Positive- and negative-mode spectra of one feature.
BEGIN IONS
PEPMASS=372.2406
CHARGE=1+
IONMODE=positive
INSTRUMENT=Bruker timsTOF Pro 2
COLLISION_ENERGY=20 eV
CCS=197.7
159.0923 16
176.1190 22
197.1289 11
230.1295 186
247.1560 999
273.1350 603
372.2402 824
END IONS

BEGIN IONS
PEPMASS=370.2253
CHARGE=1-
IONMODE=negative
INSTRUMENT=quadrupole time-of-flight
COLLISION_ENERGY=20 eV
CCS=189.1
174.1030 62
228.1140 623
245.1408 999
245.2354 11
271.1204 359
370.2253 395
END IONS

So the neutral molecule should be 371.2333 from 372.2406 as [M+H]+, 371.2326 from 370.2253 as [M-H]-.
Formula: C20H29N5O2
Fragments: from the [M-H]- precursor, 271.1204 C14H15N4O2-; 245.1408 C13H17N4O-; 228.1140 C13H14N3O-; 174.1030 C10H12N3-
Smiles: O=C(CCNC(=O)NC1CCCCC1)NCCCc1nc2ccccc2[nH]1
